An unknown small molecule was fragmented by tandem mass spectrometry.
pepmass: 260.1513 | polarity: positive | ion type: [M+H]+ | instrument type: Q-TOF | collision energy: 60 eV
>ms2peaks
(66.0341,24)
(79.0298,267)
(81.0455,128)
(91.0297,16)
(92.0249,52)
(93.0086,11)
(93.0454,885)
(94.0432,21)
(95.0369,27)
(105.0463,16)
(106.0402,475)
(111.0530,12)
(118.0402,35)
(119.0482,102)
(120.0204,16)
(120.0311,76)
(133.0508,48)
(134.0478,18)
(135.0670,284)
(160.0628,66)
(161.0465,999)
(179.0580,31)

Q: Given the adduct [M+H]+, what is the neutral mass? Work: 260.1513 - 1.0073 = 259.1440 Da.
10 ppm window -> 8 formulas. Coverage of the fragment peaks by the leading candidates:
C10H18FN5O2 -1.7 ppm, 73%
C13H17N5O +2.8 ppm, 99%
C11H22N3O2P -3.6 ppm, 80%
C12H22ClN3O -4.3 ppm, 48%
Fragment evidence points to C13H17N5O; deviation +2.8 ppm, 8 rings plus double bonds.
Fragment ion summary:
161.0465 C7H5N4O+, loss of C6H13N
160.0628 C7H6N5+, loss of C6H12O
135.0670 C6H7N4+, loss of C7H11NO
133.0508 C6H5N4+, loss of C7H13NO
118.0402 C6H4N3+, loss of C7H14N2O
Structural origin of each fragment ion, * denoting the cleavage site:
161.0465 *C(=O)c1nc2nccc(C)n2n1
135.0670 *c1nc2nccc(C)n2n1
133.0508 *c1nc2nccc(C)n2n1
Structure: Cc1ccnc2nc(C(=O)NCC3CCCC3)nn12 (C13H17N5O).
